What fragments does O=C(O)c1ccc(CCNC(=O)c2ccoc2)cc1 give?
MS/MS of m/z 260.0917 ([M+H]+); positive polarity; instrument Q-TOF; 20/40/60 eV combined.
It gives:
77.0393	30	C6H5+
79.0551	9	C6H7+
95.0130	28	C5H3O2+
103.0546	38	C8H7+
105.0702	15	C8H9+
119.0494	4	C8H7O+
131.0496	100	C9H7O+
149.0601	8	C9H9O2+
242.0816	11	C14H12NO3+
CCS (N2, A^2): 159.7
